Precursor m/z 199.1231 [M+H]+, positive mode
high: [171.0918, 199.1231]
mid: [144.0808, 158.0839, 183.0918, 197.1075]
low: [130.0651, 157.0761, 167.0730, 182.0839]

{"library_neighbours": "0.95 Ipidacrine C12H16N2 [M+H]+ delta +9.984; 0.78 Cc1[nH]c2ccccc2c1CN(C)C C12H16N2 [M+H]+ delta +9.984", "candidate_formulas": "C13H14N2 (+0.6 ppm)", "formula": "C13H14N2", "fragments": "183.0918 C12H11N2+; 171.0918 C11H11N2+; 158.0839 C10H10N2+; 157.0761 C10H9N2+", "groups": "benzene ring; pyridine", "name": "Tacrine", "smiles": "Nc1c2c(nc3ccccc13)CCCC2", "instrument": "Orbitrap ID-X", "collision_energy": "60% (normalized)"}
